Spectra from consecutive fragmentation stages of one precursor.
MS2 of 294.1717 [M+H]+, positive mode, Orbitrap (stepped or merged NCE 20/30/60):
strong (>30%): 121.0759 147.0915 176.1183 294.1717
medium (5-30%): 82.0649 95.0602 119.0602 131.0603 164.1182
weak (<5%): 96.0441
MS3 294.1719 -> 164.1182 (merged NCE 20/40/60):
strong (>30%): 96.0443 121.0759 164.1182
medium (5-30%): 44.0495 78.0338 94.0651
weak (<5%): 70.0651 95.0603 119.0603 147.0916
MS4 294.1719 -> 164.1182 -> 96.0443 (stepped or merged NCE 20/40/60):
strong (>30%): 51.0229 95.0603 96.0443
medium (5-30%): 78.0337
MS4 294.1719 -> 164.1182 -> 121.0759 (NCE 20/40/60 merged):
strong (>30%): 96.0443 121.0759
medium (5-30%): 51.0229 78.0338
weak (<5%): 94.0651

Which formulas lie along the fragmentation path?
C17H20N5+ -(C8H6N2)-> C9H14N3+ -(C2H5N)-> C7H9N2+
1. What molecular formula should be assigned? C17H19N5
2. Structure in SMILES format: c1ccc(N2CCN(Cc3nc4ccccc4[nH]3)CC2)nc1
